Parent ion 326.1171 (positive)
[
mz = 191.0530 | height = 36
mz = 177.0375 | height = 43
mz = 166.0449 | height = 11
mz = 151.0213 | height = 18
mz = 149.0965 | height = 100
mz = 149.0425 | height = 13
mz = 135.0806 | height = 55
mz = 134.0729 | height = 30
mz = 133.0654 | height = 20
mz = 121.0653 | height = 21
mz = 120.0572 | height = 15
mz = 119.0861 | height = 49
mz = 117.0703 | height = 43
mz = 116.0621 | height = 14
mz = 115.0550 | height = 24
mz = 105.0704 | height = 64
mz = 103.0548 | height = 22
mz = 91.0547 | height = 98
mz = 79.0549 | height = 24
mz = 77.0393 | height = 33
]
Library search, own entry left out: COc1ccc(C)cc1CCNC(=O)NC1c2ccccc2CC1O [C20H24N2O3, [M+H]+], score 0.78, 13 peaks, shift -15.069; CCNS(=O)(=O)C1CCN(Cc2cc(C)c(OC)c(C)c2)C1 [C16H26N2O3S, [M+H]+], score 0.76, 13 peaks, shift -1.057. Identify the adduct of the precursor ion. [M+H]+. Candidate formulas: C14H19N3O4S (+0.6 ppm), C11H17F6NO3 (-4.4 ppm), C13H22F2NO2PS (+6.6 ppm), C17H21ClFNS (+9.5 ppm); 57 CHNOPSFCl formulas within 10 ppm. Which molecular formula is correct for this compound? C14H19N3O4S. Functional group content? methoxy; sulfonamide; benzene ring. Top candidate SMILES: COc1cc(C(C)C)c(S(=O)(=O)Nc2nonc2C)cc1C. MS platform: Bruker timsTOF Pro 2. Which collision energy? 60 eV. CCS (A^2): 175.7.
